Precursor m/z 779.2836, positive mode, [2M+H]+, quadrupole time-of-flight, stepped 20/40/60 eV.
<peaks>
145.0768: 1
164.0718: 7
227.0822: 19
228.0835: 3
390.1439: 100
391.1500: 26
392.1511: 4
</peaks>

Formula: C22H19N3O4
Smiles: O=C(Nc1cccc2ncccc12)C1CC(=O)N(c2ccc3c(c2)OCCO3)C1
